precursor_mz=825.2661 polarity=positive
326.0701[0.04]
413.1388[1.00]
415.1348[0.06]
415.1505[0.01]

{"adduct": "[2M+H]+", "neutral_mass": "412.1302", "formula": "C21H21ClN4O3", "precursor_ion": "C42H43Cl2N8O6+", "instrument": "Bruker timsTOF Pro 2", "collision_energy": "20 eV", "ccs": "285.3"}
